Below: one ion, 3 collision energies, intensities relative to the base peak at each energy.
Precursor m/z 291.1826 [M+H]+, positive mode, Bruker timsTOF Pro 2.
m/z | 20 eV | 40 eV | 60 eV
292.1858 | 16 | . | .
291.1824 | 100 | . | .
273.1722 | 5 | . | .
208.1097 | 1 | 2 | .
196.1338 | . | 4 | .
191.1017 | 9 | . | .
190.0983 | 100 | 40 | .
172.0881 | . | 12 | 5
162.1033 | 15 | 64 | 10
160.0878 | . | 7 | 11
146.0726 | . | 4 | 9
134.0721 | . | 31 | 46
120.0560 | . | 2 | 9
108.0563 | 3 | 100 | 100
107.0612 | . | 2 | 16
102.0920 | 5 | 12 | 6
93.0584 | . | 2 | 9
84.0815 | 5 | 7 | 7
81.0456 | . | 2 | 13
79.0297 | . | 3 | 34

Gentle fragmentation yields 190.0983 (C10H12N3O+) as the main ion, while stronger fragmentation makes 108.0563 (C5H6N3+) the main ion.
FRAGMENTS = 190.0983 C10H12N3O+; 172.0881 C10H10N3+; 162.1033 C9H12N3+; 160.0878 C9H10N3+; 134.0721 C7H8N3+; 108.0563 C5H6N3+; 107.0612 C6H7N2+; 102.0920 C5H12NO+
FORMULA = C15H22N4O2
SMILES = O=C(C1CCN(c2cnccn2)CC1)N1CCCC1CO
